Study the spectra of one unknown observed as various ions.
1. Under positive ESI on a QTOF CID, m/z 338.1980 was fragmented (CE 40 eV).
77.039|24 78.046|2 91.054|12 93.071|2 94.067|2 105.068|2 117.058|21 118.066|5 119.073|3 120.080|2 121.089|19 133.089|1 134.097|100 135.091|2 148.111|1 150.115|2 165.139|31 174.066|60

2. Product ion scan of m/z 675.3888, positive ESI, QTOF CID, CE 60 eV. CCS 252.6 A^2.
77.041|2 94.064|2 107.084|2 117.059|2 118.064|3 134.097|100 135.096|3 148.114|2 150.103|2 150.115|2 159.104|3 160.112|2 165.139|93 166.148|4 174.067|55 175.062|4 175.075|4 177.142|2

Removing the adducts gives 337.1907 from 338.1980 as [M+H]+, 337.1908 from 675.3888 as [2M+H]+.
formula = C19H23N5O
fragments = from the [M+H]+ precursor, 174.066 C9H8N3O+; 165.139 C10H17N2+; 134.097 C9H12N+; 117.058 C8H7N+; 77.039 C6H5+
smiles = CN(Cc1cccc(N(C)C)c1)Cc1c(O)nnn1-c1ccccc1
